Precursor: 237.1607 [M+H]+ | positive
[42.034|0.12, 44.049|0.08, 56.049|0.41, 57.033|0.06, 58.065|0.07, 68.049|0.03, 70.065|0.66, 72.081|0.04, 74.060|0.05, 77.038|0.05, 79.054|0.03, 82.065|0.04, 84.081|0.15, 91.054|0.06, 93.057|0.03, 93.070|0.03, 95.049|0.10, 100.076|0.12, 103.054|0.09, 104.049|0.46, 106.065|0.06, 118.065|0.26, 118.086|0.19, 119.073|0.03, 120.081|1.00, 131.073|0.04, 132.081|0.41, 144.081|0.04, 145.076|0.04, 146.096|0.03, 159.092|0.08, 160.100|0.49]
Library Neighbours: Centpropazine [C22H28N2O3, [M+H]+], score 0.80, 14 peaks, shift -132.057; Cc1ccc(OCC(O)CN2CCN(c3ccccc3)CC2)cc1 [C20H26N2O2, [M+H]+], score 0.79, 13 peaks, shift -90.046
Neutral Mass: 236.1525
Formula: C13H20N2O2
Groups: alcohol, tertiary amine, aniline nitrogen, benzene ring, piperazine
Smiles: OCC(O)CN1CCN(c2ccccc2)CC1
Instrument: Orbitrap ID-X
Collision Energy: NCE 60%
